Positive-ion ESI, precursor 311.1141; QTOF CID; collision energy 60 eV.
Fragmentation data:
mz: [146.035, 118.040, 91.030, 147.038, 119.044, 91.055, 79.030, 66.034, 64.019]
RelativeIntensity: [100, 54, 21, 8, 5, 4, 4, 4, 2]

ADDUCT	[M+H]+
FORMULA	C16H14N4O3
SMILES	O=C(NCCc1ccc2c(c1)OCO2)c1cnn2cccnc12
